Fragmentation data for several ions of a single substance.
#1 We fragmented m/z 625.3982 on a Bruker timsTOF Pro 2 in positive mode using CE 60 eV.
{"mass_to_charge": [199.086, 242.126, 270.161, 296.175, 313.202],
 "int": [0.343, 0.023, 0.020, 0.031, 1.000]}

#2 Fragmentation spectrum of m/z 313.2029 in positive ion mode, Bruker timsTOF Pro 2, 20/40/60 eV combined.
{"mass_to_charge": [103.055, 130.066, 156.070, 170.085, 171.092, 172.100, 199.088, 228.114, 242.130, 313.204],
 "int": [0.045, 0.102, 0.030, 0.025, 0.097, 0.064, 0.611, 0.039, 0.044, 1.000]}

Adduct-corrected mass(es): 312.1955 from 625.3982 as [2M+H]+; 312.1956 from 313.2029 as [M+H]+.
- What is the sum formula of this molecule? C18H24N4O
- Major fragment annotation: from the [2M+H]+ precursor, 313.202 C18H25N4O+, 296.175 C18H22N3O+, 199.086 C12H11N2O+
- Structure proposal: Cc1cc(C)n(-c2ccc(C(=O)N3CCNC(C)(C)C3)cc2)n1
